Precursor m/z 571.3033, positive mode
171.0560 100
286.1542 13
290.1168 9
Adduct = [2M+H]+
Neutral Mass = 285.1477
Formula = C16H19N3O2
Smiles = CC1COCCN(C(=O)c2ccc(-n3cccn3)cc2)C1
Instrument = Bruker timsTOF Pro 2
Collision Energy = 60 eV
Ccs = 232.7
